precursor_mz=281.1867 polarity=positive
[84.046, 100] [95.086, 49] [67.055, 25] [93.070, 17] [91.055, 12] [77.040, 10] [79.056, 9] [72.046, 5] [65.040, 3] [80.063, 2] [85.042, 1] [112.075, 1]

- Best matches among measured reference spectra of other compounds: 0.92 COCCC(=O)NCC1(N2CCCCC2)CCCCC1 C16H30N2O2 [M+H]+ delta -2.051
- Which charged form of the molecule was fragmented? [M+H]+
- Anyone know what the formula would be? C15H24N2O3
- Determine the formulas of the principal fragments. 95.086 C7H11+, 84.046 C4H6NO+, 67.055 C5H7+
- Which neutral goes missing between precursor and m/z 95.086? C8H14N2O3
- Deduced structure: COCCN(CC1CC=CCC1)C(=O)C1CCC(=O)N1
- State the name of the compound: N-[(cyclohex-3-en-1-yl)methyl]-N-(2-methoxyethyl)-5-oxopyrrolidine-2-carboxamide
- Instrument: Bruker timsTOF Pro 2
- Which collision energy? 60 eV
- CCS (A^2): 169.7
